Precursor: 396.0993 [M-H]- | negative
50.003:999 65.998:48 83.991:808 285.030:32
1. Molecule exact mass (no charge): 397.1072
2. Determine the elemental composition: C18H18F3N3O2S
3. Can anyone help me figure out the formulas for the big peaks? 50.003 C3N-
4. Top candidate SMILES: c1(C(=O)NCc2cccc(C(F)(F)F)c2)csc(C(=O)NC2CCCC2)n1
5. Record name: N2-CYCLOPENTYL-N4-{[3-(TRIFLUOROMETHYL)PHENYL]METHYL}-1,3-THIAZOLE-2,4-DICARBOXAMIDE
6. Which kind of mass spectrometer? Orbitrap ID-X
7. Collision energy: NCE 60
